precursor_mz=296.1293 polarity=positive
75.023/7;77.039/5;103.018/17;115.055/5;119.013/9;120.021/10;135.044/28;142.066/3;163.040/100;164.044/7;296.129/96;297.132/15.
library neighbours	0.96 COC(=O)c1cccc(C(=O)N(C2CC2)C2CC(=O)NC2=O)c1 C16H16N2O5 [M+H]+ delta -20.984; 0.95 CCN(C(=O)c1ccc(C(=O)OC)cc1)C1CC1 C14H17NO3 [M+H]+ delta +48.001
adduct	[M+H]+
candidate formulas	C9H19FN5O3P (+3.6 ppm), C18H17NO3 (+4.0 ppm), C10H18F5NO3 (+4.5 ppm), C10H21N3O5S (+6.2 ppm), C8H21N7OS2 (-9.7 ppm); 27 CHNOPSFCl formulas within 10 ppm
formula	C18H17NO3
diagnostic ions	77.039 = phenyl
smiles	COC(=O)c1ccc(C(=O)N2CCc3ccccc3C2)cc1
instrument	Bruker timsTOF Pro 2
collision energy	20/40/60 eV combined
